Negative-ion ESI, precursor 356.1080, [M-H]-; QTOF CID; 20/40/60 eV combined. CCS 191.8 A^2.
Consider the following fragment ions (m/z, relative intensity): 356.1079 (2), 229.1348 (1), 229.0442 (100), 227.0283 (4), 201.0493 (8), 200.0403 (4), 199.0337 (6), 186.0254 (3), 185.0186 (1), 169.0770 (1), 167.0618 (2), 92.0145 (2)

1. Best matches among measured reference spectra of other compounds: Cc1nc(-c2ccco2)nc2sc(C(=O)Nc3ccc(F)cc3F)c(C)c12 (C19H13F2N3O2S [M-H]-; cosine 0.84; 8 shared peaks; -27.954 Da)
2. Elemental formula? C18H19N3O3S
3. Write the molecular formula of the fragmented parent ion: C18H18N3O3S-
4. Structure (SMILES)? Cc1nc(-c2ccco2)nc2sc(C(=O)NCC3CCOC3)c(C)c12
